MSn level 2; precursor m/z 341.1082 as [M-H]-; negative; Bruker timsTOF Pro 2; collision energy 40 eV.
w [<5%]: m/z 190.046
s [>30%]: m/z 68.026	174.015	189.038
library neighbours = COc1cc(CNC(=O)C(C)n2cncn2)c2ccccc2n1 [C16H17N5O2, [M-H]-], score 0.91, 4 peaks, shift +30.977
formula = C17H18N4O2S
fragments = 189.038 C11H9OS-; 68.026 C2H2N3-
rdbe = 11
smiles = COc1ccc(-c2csc(CNC(=O)C(C)n3cncn3)c2)cc1
